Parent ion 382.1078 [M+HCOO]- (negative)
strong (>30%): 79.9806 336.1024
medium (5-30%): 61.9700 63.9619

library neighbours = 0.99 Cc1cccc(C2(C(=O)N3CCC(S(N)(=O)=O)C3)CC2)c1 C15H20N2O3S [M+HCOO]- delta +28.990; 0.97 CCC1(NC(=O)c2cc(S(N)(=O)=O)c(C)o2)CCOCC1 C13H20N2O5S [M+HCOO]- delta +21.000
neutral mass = 337.1096
candidate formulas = C15H19N3O4S (-0.1 ppm), C13H21F2N3OS2 (+0.6 ppm), C12H17F2N3O6 (+3.1 ppm), C16H20FN3S2 (+3.9 ppm), C16H15N7S (-4.1 ppm); 37 CHNOPSFCl formulas within 5 ppm
formula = C15H19N3O4S
fragments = 336.1024 C15H18N3O4S-, 79.9806 H2NO2S-, 63.9619 O2S-, 61.9700 NOS-
smiles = NS(=O)(=O)C1CCN(C(=O)c2ccc(C(=O)NC3CC3)cc2)C1
instrument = Orbitrap ID-X, MSn scans merged into one pseudo-MS2
collision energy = stepped or merged NCE 15/20/40/60
